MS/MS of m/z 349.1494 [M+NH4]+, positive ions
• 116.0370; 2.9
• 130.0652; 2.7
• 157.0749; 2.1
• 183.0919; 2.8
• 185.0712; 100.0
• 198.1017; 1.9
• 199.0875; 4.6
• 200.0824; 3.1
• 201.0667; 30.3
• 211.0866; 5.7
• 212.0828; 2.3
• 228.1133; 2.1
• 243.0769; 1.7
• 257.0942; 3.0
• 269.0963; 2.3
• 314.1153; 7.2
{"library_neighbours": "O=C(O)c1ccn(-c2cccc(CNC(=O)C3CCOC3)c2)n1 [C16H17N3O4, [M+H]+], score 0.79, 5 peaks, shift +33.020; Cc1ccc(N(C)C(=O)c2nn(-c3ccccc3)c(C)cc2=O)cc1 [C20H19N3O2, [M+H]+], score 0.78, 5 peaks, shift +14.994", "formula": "C16H17N3O5", "rdbe": "10", "smiles": "O=C(O)c1ccn(-c2cccc(CNC(=O)C3COCCO3)c2)n1", "instrument": "Bruker timsTOF Pro 2", "collision_energy": "40 eV", "ccs": "256.3"}
